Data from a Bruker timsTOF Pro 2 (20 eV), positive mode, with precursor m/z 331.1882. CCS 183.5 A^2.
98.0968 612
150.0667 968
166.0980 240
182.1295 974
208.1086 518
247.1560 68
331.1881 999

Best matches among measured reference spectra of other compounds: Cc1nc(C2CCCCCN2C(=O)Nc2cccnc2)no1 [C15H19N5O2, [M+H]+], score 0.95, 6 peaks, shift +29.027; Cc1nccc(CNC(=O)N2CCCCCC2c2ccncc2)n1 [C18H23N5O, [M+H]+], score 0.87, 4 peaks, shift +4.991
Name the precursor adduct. [M+H]+
exact_mass_neutral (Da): 330.1804
Formulas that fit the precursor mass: C16H22N6O2 (+1.5 ppm), C15H27ClN4O2 (-4.0 ppm), C13H28F2N2O3S (+6.2 ppm), C15H29F3O2S (-9.4 ppm); 36 CHNOPSFCl formulas within 10 ppm
Proposed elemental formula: C16H22N6O2
Fragment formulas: 182.1295 C9H16N3O+; 150.0667 C7H8N3O+; 98.0968 C6H12N+
Translate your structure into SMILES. CCc1ncc(NC(=O)N2CCCCCC2c2noc(C)n2)cn1
